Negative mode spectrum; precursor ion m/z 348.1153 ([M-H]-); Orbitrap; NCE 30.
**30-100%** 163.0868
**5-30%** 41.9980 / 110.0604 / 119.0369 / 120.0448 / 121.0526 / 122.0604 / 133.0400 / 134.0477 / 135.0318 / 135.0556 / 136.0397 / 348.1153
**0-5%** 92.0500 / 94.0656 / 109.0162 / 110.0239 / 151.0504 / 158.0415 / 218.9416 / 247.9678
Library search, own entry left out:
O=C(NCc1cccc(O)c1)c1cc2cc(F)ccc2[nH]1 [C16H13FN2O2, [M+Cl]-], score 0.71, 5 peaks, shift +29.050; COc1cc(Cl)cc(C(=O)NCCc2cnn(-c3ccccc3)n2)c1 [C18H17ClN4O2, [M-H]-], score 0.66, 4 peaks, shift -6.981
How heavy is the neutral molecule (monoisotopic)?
349.1238
Candidate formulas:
C13H26Cl2FNO4 (+0.8 ppm), C8H25ClN7O2PS (+2.6 ppm), C17H17F2N3O3 (-3.5 ppm), C9H19ClF3N7O2 (-4.3 ppm); 43 CHNOPSFCl formulas within 5 ppm
From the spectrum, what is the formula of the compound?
C17H17F2N3O3
Main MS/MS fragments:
163.0868 C9H11N2O-, 110.0604 C6H8NO-, 41.9980 CNO-
Hydrogen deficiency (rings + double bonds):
10
Putative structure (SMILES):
CC(C(=O)Nc1cccc(OC(F)F)c1)n1nc2c(cc1=O)CCC2
